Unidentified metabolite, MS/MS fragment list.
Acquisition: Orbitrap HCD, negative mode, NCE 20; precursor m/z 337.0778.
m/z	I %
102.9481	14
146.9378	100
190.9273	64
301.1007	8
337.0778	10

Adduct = [M+Cl]-
Formula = C16H18N2O2S
Groups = amide, benzene ring, thiophene
Smiles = c1(CC(=O)NCCCNC(=O)c2cccs2)ccccc1
